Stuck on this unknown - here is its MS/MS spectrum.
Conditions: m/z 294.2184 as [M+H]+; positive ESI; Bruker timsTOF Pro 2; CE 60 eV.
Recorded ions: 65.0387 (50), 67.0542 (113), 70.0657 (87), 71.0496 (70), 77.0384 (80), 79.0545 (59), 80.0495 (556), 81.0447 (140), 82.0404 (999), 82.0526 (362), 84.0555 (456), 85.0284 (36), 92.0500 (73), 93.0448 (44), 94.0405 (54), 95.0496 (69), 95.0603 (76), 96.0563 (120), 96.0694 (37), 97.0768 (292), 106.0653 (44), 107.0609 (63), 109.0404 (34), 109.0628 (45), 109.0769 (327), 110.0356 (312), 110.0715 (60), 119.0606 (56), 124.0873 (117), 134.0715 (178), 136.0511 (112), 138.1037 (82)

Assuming [M+H]+, what neutral mass results? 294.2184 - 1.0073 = 293.2111 Da.
A 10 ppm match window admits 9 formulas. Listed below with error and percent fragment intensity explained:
C9H27N9S +0.4 ppm, 27%
C16H27N3O2 +2.7 ppm, 100%
C11H28ClN7 +5.6 ppm, 12%
C9H24FN9O +8.0 ppm, 29%
C11H25F2N7 -9.6 ppm, 28%
With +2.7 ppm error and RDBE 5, C16H27N3O2 fits the fragments better than the alternatives.
Main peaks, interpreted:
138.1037 C7H12N3+, loss of C9H16O2
134.0715 C7H8N3+, loss of C9H20O2
124.0873 C6H10N3+, loss of C10H18O2
109.0769 C6H9N2+, loss of C10H19NO2
92.0500 C6H6N+, loss of C10H22N2O2
80.0495 C5H6N+, loss of C11H22N2O2
77.0384 C6H5+, loss of C10H23N3O2
70.0657 C4H8N+, loss of C12H20N2O2
67.0542 C5H7+, loss of C11H21N3O2
Substructures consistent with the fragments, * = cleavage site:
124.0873 *Nc1cnn(*)c1C(C)C
109.0769 *c1cnn(*)c1C(C)C
Candidate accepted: CC(C)Cn1ncc(NC(=O)CCC2CCO2)c1C(C)C, C16H27N3O2.
Stereochemistry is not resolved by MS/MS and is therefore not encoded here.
